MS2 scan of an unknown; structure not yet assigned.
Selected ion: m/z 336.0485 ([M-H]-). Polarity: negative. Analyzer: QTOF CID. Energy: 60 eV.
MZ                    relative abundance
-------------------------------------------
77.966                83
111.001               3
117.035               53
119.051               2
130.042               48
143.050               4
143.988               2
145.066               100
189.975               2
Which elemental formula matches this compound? C14H15N3O3S2
Please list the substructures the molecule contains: phenol; aniline nitrogen; sulfonamide; benzene ring; thiazole
Write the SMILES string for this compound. NS(=O)(=O)c1cnc(N2CC=C(c3ccc(O)cc3)CC2)s1
